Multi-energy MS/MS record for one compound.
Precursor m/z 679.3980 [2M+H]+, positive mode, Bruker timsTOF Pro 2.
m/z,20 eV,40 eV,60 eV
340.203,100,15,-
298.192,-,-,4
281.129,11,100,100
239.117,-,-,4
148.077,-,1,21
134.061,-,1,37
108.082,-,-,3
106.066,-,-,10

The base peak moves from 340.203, C20H26N3O2+, at the lowest energy to 281.129, C17H17N2O2+, at the highest.
FRAGMENTS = 340.203 C20H26N3O2+; 281.129 C17H17N2O2+; 148.077 C9H10NO+; 134.061 C8H8NO+
FORMULA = C20H25N3O2
SMILES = c1(CNc2ccc(C(=O)NC(C)C)c(C)c2)ccc(NC(C)=O)cc1
